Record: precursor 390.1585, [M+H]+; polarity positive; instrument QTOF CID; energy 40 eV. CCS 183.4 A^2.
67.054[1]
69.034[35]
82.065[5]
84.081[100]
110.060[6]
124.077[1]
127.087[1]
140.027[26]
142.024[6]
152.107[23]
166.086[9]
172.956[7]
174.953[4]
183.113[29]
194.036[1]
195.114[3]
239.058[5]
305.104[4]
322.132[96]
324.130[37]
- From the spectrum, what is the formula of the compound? C20H24ClN3O3
- Peak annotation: 322.132 C16H21ClN3O2+, 183.113 C9H15N2O2+, 140.027 C7H7ClN+, 84.081 C5H10N+, 69.034 C4H5O+
- Assigned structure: O=C(NC1CCN(C(=O)C2CC2)CC1)C1CC(=O)N(c2cccc(Cl)c2)C1
- Which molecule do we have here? 1-(3-chlorophenyl)-N-(1-cyclopropanecarbonylpiperidin-4-yl)-5-oxopyrrolidine-3-carboxamide
